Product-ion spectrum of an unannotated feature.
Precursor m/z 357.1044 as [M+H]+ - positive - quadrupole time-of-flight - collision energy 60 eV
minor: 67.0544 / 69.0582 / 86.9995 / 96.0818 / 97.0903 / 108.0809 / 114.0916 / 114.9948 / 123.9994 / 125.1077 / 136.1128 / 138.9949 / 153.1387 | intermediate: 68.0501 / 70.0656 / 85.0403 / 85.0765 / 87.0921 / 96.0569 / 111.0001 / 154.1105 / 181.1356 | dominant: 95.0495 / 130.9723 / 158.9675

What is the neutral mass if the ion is [M+H]+? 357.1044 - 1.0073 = 356.0971 Da.
113 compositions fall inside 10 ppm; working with C16H21ClN2O3S (+2.8 ppm; RDBE 7).
The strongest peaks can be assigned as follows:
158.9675 C6H4ClOS+, loss of C10H18N2O2
130.9723 C5H4ClS+, loss of C11H18N2O3
111.0001 C6H4Cl+, loss of C10H18N2O3S
95.0495 C6H7O+, loss of C10H15ClN2O2S
87.0921 C4H11N2+, loss of C12H11ClO3S
Annotation: NC1CCN(C(=O)C2(S(=O)(=O)c3ccc(Cl)cc3)CCCC2)C1, C16H21ClN2O3S
